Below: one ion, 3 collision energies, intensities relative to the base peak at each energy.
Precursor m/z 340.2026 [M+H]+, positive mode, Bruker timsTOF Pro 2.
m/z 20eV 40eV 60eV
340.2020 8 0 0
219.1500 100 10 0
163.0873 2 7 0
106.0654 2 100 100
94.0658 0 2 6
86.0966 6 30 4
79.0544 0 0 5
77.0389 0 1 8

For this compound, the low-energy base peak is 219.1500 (C13H19N2O+) and the high-energy base peak is 106.0654 (C7H8N+).
FORMULA: C20H25N3O2
SMILES: CC(C)CN(CC(=O)Nc1ccccc1)CC(=O)Nc1ccccc1
